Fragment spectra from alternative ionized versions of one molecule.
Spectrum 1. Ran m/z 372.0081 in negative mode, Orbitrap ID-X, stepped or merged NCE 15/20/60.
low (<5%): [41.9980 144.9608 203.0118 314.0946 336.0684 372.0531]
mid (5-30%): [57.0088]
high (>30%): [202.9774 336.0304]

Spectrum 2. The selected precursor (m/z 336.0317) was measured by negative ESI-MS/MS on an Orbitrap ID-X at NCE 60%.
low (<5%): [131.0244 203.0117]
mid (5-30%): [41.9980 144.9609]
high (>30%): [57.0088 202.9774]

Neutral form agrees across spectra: 337.0387 from 372.0081 as [M+Cl]-; 337.0390 from 336.0317 as [M-H]-.
Provide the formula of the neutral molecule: C15H13Cl2N3O2. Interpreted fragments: from the [M-H]- precursor, 57.0088 CHN2O-, 41.9980 CNO-. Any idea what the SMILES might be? Cc1cccc(NC(=O)NNC(=O)c2ccc(Cl)c(Cl)c2)c1.
